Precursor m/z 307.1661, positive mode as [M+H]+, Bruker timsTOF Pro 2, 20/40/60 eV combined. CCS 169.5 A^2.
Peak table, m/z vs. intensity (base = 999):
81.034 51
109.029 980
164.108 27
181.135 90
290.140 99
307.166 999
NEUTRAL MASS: 306.1580
FRAGMENTS: 290.140 C16H20NO4+, 181.135 C10H17N2O+, 109.029 C6H5O2+
FORMULA: C16H22N2O4
RDBE: 7
SMILES: Cc1cc(C(=O)N2CCC(C3OCCC3C(N)=O)CC2)co1
